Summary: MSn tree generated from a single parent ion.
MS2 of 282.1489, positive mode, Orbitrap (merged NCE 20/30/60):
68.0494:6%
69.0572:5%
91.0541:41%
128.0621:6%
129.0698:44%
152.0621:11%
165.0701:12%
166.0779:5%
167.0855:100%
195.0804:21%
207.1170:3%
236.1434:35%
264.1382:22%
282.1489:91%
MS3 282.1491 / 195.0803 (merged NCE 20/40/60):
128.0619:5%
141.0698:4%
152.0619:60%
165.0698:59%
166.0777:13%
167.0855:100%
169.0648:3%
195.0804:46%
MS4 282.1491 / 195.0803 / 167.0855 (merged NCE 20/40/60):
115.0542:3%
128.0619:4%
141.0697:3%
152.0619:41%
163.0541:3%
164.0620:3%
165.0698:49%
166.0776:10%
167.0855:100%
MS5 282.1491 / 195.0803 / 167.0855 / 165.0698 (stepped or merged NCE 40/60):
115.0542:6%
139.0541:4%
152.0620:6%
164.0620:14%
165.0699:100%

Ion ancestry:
C18H20NO2+, minus C4H9NO gives C14H11O+, minus CO gives C13H11+, minus H2 gives C13H9+
adduct	[M+H]+
formula	C18H19NO2
smiles	O=C(O)C(c1ccccc1)(c1ccccc1)C1CCNC1
